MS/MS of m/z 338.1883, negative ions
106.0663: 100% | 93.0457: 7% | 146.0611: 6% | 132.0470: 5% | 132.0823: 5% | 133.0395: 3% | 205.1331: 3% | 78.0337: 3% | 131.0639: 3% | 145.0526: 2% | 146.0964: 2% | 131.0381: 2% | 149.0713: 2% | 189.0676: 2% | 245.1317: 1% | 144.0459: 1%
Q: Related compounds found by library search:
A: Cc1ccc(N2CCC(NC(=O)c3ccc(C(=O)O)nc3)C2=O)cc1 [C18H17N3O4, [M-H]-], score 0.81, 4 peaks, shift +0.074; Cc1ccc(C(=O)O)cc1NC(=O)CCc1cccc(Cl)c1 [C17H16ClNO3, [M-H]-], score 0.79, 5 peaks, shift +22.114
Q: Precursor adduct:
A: [M-H]-
Q: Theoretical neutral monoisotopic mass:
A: 339.1947
Q: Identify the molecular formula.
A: C20H25N3O2
Q: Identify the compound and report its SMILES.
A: CCC(C)NC(=O)c1ccc(NC(=O)CCc2ccncc2)c(C)c1
Q: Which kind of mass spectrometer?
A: Bruker timsTOF Pro 2
Q: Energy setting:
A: 60 eV
Q: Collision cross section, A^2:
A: 198.8
